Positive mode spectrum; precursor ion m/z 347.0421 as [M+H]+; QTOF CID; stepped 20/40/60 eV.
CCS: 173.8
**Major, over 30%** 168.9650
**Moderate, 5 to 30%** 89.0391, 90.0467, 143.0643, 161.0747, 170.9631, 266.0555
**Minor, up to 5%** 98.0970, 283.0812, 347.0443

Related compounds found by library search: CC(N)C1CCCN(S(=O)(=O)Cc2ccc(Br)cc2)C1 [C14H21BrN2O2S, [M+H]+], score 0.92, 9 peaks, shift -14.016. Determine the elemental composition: C13H19BrN2O2S. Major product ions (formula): 168.9650 C7H6Br+; 161.0747 C6H13N2OS+; 90.0467 C7H6+. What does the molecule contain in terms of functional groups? primary amine, sulfonamide, benzene ring, piperidine, aryl bromide. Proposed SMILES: CC1CC(N)CCN1S(=O)(=O)Cc1ccc(Br)cc1.
